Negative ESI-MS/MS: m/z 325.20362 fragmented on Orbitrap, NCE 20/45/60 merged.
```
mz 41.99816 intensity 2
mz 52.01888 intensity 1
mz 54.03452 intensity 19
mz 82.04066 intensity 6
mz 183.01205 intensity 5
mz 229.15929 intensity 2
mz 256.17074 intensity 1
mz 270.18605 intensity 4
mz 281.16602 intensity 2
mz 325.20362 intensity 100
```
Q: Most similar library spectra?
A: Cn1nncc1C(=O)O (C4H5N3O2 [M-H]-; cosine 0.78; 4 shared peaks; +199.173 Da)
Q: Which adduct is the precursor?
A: [M-H]-
Q: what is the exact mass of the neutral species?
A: 326.2107
Q: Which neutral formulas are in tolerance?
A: C11H28ClFN8 (-0.2 ppm), C19H26N4O (+0.7 ppm), C17H31N2O2P (-4.3 ppm), C14H26F4N4 (+4.7 ppm); 12 CHNOPSFCl formulas within 5 ppm
Q: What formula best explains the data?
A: C19H26N4O
Q: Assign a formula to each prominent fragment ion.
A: 82.04066 C3H4N3-
Q: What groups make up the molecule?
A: amide, benzene ring
Q: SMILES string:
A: Cn1nncc1CNC(=O)c1ccc2c(c1)C(C)(C)CCC2(C)C
